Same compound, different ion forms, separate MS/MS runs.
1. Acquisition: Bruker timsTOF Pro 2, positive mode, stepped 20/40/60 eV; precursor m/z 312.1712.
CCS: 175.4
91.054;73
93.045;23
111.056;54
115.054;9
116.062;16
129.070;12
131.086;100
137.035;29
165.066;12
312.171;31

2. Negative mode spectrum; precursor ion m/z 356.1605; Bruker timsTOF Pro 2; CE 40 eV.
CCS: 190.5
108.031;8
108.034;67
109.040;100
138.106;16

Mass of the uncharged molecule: 311.1639 from 312.1712 as [M+H]+; 311.1623 from 356.1605 as [M+HCOO]-.
Formula: C18H21N3O2
Assign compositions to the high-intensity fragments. from the [M+HCOO]- precursor, 138.106 C7H12N3-, 109.040 C5H5N2O-, 108.034 C5H4N2O-
SMILES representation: CCOc1ncccc1NC(=O)NC(c1ccccc1)C1CC1
